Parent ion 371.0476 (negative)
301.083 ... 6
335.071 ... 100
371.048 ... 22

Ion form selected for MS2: [M+Cl]-
Exact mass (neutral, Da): 336.0780
Chemical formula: C15H16N2O5S
Give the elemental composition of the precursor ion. C15H16ClN2O5S-
Annotated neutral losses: ClH (hydrogen chloride) to 335.071
Compound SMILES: CC1SC(C)C(=O)N(CC(=O)Nc2ccc3c(c2)OCO3)C1=O
MS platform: Orbitrap ID-X
Collision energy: NCE 15%
